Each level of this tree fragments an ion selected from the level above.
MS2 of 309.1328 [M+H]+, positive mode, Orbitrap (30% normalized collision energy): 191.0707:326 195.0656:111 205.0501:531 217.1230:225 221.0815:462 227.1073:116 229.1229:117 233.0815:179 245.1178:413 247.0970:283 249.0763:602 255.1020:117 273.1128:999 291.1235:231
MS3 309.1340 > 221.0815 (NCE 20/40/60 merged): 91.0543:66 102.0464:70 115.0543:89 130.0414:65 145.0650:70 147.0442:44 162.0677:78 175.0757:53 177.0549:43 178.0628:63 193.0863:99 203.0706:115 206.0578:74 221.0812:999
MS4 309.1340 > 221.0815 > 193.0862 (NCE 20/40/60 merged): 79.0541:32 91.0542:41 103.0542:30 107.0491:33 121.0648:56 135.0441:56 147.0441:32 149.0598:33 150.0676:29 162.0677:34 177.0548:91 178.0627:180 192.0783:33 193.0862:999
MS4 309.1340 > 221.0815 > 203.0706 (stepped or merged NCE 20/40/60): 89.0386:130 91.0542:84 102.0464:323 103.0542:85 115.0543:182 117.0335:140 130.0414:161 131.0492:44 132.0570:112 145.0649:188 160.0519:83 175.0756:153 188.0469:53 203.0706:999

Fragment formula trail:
C16H21O6+ -(C4H8O2)-> C12H13O4+ -(CO)-> C11H13O3+
C16H21O6+ -(C4H8O2)-> C12H13O4+ -(H2O)-> C12H11O3+
Formula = C16H20O6
Class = Phenylpropanoids and polyketides / Isocoumarins and derivatives
Smiles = COc1cc(OC)c2c(=O)oc(CC(O)CC(C)O)cc2c1
